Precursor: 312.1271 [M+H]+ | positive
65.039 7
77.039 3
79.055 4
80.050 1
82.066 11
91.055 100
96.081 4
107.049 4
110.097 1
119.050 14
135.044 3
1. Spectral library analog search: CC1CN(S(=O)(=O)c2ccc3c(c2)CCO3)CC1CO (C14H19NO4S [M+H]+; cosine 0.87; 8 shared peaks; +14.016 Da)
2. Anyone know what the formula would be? C15H21NO4S
3. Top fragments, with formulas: 119.050 C8H7O+; 91.055 C7H7+; 82.066 C5H8N+
4. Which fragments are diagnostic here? 91.055 = benzyl/tropylium; 77.039 = phenyl
5. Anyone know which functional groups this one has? alcohol, sulfonamide, benzene ring, piperidine
6. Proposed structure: CCC1(O)CCN(S(=O)(=O)c2cccc3c2OCC3)CC1
7. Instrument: Bruker timsTOF Pro 2
8. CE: 60 eV
9. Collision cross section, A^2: 167.3
